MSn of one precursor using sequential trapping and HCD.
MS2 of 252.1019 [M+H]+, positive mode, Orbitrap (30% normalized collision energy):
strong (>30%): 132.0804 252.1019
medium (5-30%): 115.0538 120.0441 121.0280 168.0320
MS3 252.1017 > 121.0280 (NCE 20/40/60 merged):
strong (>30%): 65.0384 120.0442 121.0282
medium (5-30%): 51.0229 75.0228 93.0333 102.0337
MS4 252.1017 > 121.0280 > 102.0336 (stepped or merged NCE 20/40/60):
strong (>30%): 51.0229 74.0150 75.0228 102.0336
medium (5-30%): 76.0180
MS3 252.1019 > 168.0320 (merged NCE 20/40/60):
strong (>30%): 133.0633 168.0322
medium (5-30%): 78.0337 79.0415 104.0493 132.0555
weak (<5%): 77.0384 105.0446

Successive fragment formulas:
C16H14NO2+ -(C9H9N)-> C7H5O2+
1. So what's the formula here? C16H13NO2
2. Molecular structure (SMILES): O1C(c2ccccc2O)=NC2c3ccccc3CC12
